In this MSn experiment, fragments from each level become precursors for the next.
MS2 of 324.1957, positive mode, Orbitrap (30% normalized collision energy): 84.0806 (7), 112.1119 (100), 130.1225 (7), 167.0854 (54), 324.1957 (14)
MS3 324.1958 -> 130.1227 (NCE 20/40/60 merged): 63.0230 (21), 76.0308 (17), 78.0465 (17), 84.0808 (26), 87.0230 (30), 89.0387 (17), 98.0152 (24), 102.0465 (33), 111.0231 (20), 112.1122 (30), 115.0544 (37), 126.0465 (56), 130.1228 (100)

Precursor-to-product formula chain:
C21H26NO2+ -(C14H10O)-> C7H16NO+
1. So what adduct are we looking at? [M+H]+
2. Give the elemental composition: C21H25NO2
3. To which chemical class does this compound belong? Diphenylmethanes
4. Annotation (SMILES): C1CC(OC(=O)C(c2ccccc2)c2ccccc2)CN(CC)C1
5. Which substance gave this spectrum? piperidolate
